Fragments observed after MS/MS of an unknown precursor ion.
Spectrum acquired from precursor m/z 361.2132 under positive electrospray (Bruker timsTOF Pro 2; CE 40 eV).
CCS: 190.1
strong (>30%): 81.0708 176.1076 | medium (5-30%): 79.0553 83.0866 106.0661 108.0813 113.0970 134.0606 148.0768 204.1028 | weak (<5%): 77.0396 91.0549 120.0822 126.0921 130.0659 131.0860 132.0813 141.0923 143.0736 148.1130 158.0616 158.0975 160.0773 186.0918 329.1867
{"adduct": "[M+H]+", "neutral_mass": "360.2049", "formula": "C20H28N2O4", "smiles": "C1CCOC1C(=O)Nc1cccc(CNC(=O)C2(CCOC)CCC2)c1", "name": "N-[3-({[1-(2-methoxyethyl)cyclobutyl]formamido}methyl)phenyl]oxolane-2-carboxamide"}
